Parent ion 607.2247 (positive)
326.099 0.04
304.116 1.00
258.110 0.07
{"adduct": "[2M+H]+", "formula": "C14H16F3NO3", "groups": "carboxylic acid; amide; benzene ring; trifluoromethyl", "smiles": "c1ccc(NC(=O)C(C)(C)CC(F)(F)F)cc1CC(=O)O", "name": "2-[3-(4,4,4-trifluoro-2,2-dimethylbutanamido)phenyl]acetic acid", "instrument": "Bruker timsTOF Pro 2", "collision_energy": "20 eV", "ccs": "221.9"}
